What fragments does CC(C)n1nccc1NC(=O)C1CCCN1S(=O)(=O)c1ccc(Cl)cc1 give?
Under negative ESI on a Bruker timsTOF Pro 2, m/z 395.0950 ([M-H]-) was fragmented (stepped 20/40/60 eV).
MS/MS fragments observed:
• 82.041	7 = C3H4N3-
• 111.001	37 = C6H4Cl-
• 124.089	4 = C6H10N3-
• 126.996	3
• 174.963	61 = C6H4ClO2S-
• 189.973	5 = C6H5ClNO2S-
• 395.095	100 = C17H20ClN4O3S-
CCS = 184.5
